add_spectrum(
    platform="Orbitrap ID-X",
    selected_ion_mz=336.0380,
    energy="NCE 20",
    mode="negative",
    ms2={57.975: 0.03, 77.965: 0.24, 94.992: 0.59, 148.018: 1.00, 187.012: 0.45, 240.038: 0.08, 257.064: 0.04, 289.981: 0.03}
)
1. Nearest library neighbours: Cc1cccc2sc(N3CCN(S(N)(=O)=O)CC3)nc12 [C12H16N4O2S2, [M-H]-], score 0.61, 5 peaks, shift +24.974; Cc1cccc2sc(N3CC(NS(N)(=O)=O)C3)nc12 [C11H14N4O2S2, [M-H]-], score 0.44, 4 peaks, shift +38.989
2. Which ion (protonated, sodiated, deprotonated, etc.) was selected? [M-H]-
3. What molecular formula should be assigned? C8H15N7O2S3
4. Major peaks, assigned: 257.064 C8H13N6S2-; 240.038 C8H10N5S2-; 187.012 C5H7N4S2-; 148.018 C3H6N3O2S-; 77.965 NO2S-
5. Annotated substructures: sulfonamide; guanidine; thioether; thiazole
6. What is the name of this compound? famotidine
7. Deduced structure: NC(N)=Nc1nc(CSCCC(N)=NS(N)(=O)=O)cs1
